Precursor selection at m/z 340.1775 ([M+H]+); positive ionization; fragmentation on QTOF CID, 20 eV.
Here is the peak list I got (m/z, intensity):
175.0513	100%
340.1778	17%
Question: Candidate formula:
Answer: C18H21N5O2
Question: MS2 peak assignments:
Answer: 175.0513 C9H7N2O2+
Question: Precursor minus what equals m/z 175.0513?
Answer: C9H15N3
Question: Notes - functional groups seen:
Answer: amide; benzene ring; piperidine; imidazole; pyrazole
Question: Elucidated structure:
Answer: Cn1nccc1C1CCN(C(=O)c2ccc3c(c2)[nH]c(=O)n3C)CC1
Question: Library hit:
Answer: 1-methyl-5-[4-(1-methyl-1H-pyrazol-5-yl)piperidine-1-carbonyl]-2,3-dihydro-1H-1,3-benzodiazol-2-one
